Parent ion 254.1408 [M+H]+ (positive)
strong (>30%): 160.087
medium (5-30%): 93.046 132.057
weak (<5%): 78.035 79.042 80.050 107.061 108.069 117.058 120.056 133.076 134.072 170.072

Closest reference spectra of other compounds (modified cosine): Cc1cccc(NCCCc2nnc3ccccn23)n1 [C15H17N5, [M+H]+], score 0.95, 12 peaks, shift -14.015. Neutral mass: 253.1327. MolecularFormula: C14H15N5. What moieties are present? pyridine. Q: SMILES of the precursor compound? c1ccc(NCCCc2nnc3ccccn23)nc1. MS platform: Bruker timsTOF Pro 2. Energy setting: 40 eV. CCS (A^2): 153.9.
